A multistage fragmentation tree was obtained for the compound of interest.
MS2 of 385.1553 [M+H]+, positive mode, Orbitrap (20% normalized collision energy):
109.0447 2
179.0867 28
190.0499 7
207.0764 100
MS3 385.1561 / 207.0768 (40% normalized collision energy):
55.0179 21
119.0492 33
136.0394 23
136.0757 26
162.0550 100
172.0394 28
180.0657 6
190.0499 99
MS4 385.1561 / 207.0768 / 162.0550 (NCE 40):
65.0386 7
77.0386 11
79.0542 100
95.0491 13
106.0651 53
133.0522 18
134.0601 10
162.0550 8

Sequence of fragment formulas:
C21H22FN2O4+, minus C11H11FO gives C10H11N2O3+, minus CH3NO gives C9H8NO2+
{"formula": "C21H21FN2O4", "smiles": "CC1Oc2c(cccc2C(=O)NC2(c3ccc(F)cc3)CCOCC2)NC1=O"}
